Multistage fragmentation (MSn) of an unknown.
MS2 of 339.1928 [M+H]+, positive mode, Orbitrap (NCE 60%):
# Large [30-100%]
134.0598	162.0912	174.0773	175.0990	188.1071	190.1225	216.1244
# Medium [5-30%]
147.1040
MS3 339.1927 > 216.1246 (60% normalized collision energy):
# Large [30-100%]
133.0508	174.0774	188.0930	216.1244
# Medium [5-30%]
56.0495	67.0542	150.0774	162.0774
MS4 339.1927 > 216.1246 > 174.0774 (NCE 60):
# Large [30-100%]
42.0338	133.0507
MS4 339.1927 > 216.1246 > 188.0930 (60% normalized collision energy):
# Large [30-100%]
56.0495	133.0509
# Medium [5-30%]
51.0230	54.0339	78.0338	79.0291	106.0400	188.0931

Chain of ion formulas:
C18H23N6O+ -(C7H9NO)-> C11H14N5+ -(C3H6)-> C8H8N5+
C18H23N6O+ -(C7H9NO)-> C11H14N5+ -(C2H4)-> C9H10N5+
Formula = C18H22N6O
Smiles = COc1cccc(N2CCCC(Nc3ncnc4c3cnn4C)C2)c1
